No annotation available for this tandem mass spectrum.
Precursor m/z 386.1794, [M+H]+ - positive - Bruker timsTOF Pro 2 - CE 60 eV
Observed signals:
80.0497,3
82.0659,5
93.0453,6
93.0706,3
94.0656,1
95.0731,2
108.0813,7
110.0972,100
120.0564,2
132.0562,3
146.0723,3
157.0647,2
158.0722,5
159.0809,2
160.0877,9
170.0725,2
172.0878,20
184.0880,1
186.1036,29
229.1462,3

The [M+H]+ assignment implies a neutral mass of 386.1794 - 1.0073 = 385.1721 Da.
formula_candidates=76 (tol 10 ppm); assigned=C20H21F2N5O; error=+1.8 ppm; rdbe=12
Annotated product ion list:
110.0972 C7H12N+, loss of C13H10F2N4O
93.0453 C5H5N2+, loss of C15H17F2N3O
82.0659 C5H8N+, loss of C15H14F2N4O
80.0497 C5H6N+, loss of C15H16F2N4O
Here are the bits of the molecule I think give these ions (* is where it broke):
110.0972 *C1CCN(C(*)C)CC1
82.0659 *C1CCN(*)CC1
80.0497 *C1CCN(*)CC1
The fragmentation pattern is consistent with CC(C(=O)Nc1ccc(F)cc1F)N1CCC(c2nnc3ccccn23)CC1, formula C20H21F2N5O.
